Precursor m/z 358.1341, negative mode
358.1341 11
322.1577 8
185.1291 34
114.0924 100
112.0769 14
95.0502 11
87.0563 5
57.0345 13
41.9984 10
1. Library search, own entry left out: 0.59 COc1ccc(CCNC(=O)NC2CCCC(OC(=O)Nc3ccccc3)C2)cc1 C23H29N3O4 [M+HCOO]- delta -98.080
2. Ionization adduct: [M+Cl]-
3. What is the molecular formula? C16H22FN3O3
4. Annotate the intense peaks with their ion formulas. 185.1291 C9H17N2O2-; 114.0924 C6H12NO-; 112.0769 C6H10NO-; 95.0502 C6H7O-; 57.0345 C3H5O-
5. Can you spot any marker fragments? 41.9984 = cyanate
6. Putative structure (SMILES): CCNC(=O)NC1CCCC(OC(=O)Nc2ccc(F)cc2)C1
7. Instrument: Orbitrap ID-X, MSn scans merged into one pseudo-MS2
8. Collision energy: NCE 20/30/40/60 merged
